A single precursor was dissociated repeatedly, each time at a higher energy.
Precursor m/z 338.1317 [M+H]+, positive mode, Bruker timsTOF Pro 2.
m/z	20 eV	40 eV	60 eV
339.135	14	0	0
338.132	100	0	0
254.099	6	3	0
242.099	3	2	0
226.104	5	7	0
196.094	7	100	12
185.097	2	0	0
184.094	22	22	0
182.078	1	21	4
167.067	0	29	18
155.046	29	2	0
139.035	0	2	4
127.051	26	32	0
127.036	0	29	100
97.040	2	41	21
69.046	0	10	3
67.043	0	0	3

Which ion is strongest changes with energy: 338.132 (C16H18F2N3O3+) at the low end, 127.036 (C7H5F2+) at the high end.
{"formula": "C16H17F2N3O3", "smiles": "Cc1noc(COCC(=O)N2CCC(c3c(F)cccc3F)C2)n1"}
